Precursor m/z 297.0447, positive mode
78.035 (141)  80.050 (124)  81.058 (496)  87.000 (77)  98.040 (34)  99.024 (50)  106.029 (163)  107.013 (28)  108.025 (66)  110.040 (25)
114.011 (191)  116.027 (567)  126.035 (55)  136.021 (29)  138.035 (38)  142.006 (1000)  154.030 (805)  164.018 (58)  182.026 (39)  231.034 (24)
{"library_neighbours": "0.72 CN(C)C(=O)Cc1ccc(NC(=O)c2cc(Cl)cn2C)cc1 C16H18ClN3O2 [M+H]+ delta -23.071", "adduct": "[M+H]+", "neutral_mass": "296.0364", "formula": "C13H10ClFN2O3", "precursor_ion": "C13H11ClFN2O3+", "smiles": "Cn1cc(Cl)cc1C(=O)Nc1cc(C(=O)O)ccc1F", "instrument": "Bruker timsTOF Pro 2", "collision_energy": "40 eV", "ccs": "166.8"}
